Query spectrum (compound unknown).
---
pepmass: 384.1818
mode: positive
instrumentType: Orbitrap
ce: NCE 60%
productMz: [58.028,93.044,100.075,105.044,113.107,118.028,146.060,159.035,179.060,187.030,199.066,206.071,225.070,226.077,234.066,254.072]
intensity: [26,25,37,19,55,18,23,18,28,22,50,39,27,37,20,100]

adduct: [M+H]+
neutral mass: 383.1758
precursor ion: C20H23FN5O2+
fragments: 254.072 C14H9FN3O+; 206.071 C13H8N3+; 113.107 C6H13N2+
formula: C20H22FN5O2
rdbe: 12
groups: amide, benzene ring, pyrazole, aryl fluoride
smiles: CNC(=O)CCCN(C)C(=O)c1cnn(-c2ccccc2F)c1-n1cccc1
